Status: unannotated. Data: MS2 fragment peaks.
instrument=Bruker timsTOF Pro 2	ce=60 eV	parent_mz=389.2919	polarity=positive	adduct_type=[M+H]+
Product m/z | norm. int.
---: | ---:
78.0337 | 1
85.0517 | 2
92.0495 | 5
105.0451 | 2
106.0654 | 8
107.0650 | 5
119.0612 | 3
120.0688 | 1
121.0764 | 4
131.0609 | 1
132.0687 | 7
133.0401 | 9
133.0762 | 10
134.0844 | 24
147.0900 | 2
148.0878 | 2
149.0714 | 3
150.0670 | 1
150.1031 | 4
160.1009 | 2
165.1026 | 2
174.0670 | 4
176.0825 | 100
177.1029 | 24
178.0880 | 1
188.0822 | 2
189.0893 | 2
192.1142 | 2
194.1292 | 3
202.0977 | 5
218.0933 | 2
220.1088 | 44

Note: [M+H]+ assumed; M = 389.2919 - 1.0073 = 388.2846 Da.
Entry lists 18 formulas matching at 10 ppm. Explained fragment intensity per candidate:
C22H36N4O2 +2.1 ppm, 94%
C17H37ClN8 +4.3 ppm, 46%
C27H36N2 -8.3 ppm, 22%
C18H32N10 +9.0 ppm, 25%
On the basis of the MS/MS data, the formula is C22H36N4O2 (+2.1 ppm; 7 rings and double bonds).
Candidate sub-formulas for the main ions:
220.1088 C11H14N3O2+, loss of C11H23N
177.1029 C10H13N2O+, loss of C12H24N2O
176.0825 C9H10N3O+, loss of C13H27NO
134.0844 C8H10N2+, loss of C14H27N2O2
133.0762 C8H9N2+, loss of C14H28N2O2
133.0401 C7H5N2O+, loss of C15H32N2O
106.0654 C7H8N+, loss of C15H29N3O2
Cleavage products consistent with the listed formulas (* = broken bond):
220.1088 *C(=O)NCc1ccc(N2CCOCC2)nc1
177.1029 *Cc1ccc(N2CCOCC2)nc1
133.0401 *C(=O)NCc1ccc(*)nc1
This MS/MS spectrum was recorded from C(C)(C)C1CCC(C)CC1CNC(=O)NCc1ccc(N2CCOCC2)nc1, which has the formula C22H36N4O2.
